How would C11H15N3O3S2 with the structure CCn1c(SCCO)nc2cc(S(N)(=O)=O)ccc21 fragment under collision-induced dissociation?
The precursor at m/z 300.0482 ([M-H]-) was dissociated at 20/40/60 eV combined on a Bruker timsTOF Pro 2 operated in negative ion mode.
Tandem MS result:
Tall (30-100%): m/z 162.013 [C7H4N3S-] / 191.051 / 240.045 / 256.020 / 300.047 [C11H14N3O3S2-]
Medium (5-30%): m/z 133.040 / 163.024 / 196.024 / 224.046 / 224.052 / 256.036 [C10H12N2O2S2-] / 282.040 [C11H12N3O2S2-]
CCS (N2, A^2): 175.4
